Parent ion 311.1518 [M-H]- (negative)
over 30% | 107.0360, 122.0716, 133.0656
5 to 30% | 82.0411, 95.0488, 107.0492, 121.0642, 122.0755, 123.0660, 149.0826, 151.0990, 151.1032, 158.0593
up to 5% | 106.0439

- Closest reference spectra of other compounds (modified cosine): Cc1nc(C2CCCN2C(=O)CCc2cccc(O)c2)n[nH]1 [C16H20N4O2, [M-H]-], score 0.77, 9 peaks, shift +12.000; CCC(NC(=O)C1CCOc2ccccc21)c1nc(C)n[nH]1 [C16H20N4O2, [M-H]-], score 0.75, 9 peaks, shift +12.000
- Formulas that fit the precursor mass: C17H20N4O2 (+1.4 ppm), C9H24N6O4S (+3.5 ppm), C14H26F2O3S (+6.4 ppm); 30 CHNOPSFCl formulas within 10 ppm
- Which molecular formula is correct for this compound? C17H20N4O2
- Compound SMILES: Cc1nc(C2CCCN2C(=O)C2COc3ccccc3C2)n[nH]1
- Instrument: Bruker timsTOF Pro 2
- Energy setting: 60 eV
- CCS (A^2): 174.9
